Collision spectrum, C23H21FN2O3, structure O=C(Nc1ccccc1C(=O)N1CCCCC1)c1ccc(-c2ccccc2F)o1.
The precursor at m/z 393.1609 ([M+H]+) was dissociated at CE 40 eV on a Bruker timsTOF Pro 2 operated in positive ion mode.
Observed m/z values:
[86.097, 36%] C5H12N+, [90.034, 2%] C6H4N+, [146.024, 100%], [189.036, 11%] C11H6FO2+, [308.073, 43%] C18H11FNO3+
CCS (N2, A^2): 196.2
